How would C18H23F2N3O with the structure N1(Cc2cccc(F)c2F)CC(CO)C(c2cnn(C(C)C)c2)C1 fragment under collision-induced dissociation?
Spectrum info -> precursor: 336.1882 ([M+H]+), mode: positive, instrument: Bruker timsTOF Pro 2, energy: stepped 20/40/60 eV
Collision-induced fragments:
336.190:0.709[C18H24F2N3O+] 181.134:0.100[C10H17N2O+] 156.062:0.136[C8H8F2N+] 139.087:0.055[C7H11N2O+] 127.036:1.000[C7H5F2+] 121.076:0.047[C7H9N2+] 107.030:0.021[C7H4F+] 101.020:0.034
CCS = 183.9
